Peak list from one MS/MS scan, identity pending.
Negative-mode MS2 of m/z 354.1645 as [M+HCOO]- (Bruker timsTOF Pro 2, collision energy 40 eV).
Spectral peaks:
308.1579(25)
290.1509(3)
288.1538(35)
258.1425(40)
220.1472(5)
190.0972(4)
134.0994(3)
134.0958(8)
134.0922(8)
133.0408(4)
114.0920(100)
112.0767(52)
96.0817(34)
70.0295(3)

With [M+HCOO]- as the ion type, we get M = 354.1645 - 44.9982 = 309.1663.
Accurate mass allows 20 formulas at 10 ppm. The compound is C13H22F3N3O2 (-0.4 ppm, 3 rings plus double bonds).
Product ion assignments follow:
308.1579 C13H21F3N3O2-, loss of formic acid from the adduct (CH2O2)
258.1425 C12H18F2N3O-, loss of C2H5FO3
190.0972 C10H12N3O-, loss of C4H11F3O3
114.0920 C6H12NO-, loss of C8H11F3N2O3
112.0767 C6H10NO-, loss of C8H13F3N2O3
96.0817 C6H10N-, loss of C8H13F3N2O4
70.0295 C3H4NO-, loss of C11H19F3N2O3
Proposed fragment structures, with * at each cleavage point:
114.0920 *N1CCC(C)C1CO
112.0767 *N1CCC(C)C1CO
96.0817 *CC1C(C)CCN1*
All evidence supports C13H22F3N3O2 with the connectivity CC1CCN(C(=O)NC2CCN(CC(F)(F)F)C2)C1CO.
